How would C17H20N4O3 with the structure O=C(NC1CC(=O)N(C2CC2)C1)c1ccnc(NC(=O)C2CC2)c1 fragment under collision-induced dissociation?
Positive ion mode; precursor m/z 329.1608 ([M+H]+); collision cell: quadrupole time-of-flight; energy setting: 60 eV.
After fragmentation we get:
[
96.082 -- 100 C6H10N+
138.067 -- 63 C6H8N3O+
124.076 -- 34 C7H10NO+
121.040 -- 32 C6H5N2O+
68.050 -- 28 C4H6N+
134.071 -- 23 C7H8N3+
93.045 -- 15 C5H5N2+
78.035 -- 13 C5H4N+
80.050 -- 13 C5H6N+
94.053 -- 13 C5H6N2+
69.034 -- 12 C4H5O+
117.045 -- 11 C7H5N2+
]
Collision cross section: 191.3
